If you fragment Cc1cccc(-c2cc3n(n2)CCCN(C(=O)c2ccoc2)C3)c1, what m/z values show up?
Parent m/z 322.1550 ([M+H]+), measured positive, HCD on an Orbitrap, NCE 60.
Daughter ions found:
dominant: 95.012. intermediate: 171.092; 143.085. minor: 128.062.
